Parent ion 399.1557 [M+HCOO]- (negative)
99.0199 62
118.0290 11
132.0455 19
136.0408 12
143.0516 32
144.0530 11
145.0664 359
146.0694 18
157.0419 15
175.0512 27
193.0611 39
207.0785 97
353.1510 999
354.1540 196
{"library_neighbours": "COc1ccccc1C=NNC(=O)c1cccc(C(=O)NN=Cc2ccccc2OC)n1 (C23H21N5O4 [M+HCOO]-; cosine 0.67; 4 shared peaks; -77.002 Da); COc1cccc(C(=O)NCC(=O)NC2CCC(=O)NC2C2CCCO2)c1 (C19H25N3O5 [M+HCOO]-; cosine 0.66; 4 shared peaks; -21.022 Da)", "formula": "C20H22N2O4", "fragments": "353.1510 C20H21N2O4-, 207.0785 C10H11N2O3-, 193.0611 C9H9N2O3-, 145.0664 C10H9O-, 99.0199 C3H3N2O2-", "smiles": "COc1ccccc1C(=O)NCC(=O)NC1CCCc2c(O)cccc21", "instrument": "Bruker timsTOF Pro 2", "collision_energy": "stepped 20/40/60 eV", "ccs": "188.9"}
